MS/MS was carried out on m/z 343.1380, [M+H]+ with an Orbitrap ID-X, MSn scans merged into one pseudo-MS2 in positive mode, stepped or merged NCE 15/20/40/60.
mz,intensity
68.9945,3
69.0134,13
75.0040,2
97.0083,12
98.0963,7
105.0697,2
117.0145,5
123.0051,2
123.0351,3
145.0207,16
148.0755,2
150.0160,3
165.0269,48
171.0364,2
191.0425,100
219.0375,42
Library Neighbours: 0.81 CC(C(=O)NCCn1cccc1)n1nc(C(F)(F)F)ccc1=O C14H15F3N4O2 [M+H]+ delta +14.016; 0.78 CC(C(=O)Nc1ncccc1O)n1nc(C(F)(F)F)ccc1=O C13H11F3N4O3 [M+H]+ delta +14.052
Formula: C15H17F3N4O2
Rdbe: 8
Smiles: C1CCC(C#N)(NC(=O)C(C)n2nc(C(F)(F)F)ccc2=O)CC1
